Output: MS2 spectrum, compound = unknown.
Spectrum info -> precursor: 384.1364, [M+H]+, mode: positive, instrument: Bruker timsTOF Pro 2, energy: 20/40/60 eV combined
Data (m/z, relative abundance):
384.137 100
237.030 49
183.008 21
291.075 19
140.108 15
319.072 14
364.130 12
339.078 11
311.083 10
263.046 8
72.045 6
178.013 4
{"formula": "C18H20F3N3OS", "smiles": "CN(C)C(=O)C1CCN(c2nc(-c3ccccc3C(F)(F)F)cs2)CC1", "name": "N,N-dimethyl-1-{4-[2-(trifluoromethyl)phenyl]-1,3-thiazol-2-yl}piperidine-4-carboxamide"}
